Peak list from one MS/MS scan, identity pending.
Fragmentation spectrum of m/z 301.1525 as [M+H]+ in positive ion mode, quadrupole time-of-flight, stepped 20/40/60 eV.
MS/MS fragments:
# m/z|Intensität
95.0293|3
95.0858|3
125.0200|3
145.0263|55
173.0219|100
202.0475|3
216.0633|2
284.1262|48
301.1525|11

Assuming [M+H]+, what neutral mass results? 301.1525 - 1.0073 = 300.1452 Da.
29 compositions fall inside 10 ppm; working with C15H19F3N2O (+0.9 ppm; RDBE 6).
My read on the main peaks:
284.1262 C15H17F3NO+, loss of ammonia (H3N)
202.0475 C9H7F3NO+, loss of C6H13N
173.0219 C8H4F3O+, loss of C7H16N2
145.0263 C7H4F3+, loss of C8H16N2O
125.0200 C7H3F2+, loss of C8H17FN2O
Structure: CC(N)C1CCN(C(=O)c2ccc(F)c(C(F)F)c2)CC1 (C15H19F3N2O).
